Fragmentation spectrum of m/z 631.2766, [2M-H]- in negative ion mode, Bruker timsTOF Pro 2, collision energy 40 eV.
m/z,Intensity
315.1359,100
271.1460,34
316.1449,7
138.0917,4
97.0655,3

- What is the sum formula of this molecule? C17H20N2O4
- Which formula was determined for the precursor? C34H39N4O8-
- Major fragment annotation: 315.1359 C17H19N2O4-, 271.1460 C16H19N2O2-, 138.0917 C8H12NO-
- Resolved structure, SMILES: Cc1noc(C)c1CC(C)C(=O)NCc1cccc(C(=O)O)c1
